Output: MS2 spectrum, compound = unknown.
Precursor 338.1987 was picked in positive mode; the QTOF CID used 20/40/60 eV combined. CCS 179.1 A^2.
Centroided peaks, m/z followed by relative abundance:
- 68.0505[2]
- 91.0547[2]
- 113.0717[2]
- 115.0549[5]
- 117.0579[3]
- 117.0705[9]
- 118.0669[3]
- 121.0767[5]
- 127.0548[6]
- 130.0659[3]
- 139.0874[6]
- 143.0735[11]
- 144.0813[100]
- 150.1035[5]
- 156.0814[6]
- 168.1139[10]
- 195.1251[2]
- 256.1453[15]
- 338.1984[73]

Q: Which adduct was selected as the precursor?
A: [M+H]+
Q: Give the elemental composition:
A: C19H23N5O
Q: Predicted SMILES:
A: c1nn(C2CN(CC(=O)NCCc3c[nH]c4ccccc34)C2)cc1C
